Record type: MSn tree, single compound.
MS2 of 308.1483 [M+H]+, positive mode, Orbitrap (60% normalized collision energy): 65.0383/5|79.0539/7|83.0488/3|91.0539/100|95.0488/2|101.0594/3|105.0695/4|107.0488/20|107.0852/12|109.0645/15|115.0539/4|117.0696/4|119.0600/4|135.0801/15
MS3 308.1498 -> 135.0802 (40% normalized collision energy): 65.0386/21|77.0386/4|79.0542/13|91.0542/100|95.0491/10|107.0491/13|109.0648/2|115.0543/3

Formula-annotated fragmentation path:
C16H22NO5+ -(C7H11NO4)-> C9H11O+
- Based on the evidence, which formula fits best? C16H21NO5
- Give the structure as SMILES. CCOc1ccccc1CNC(=O)C1CC(C)C(C(=O)O)O1
